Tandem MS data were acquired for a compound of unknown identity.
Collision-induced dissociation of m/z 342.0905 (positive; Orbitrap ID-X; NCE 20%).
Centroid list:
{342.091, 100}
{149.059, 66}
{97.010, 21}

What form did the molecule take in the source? [M+H]+
Determine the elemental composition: C17H15N3O3S
What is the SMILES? c12nc(SCc3ccc(C(=O)OC)cc3)nc(=O)n1cccc2C
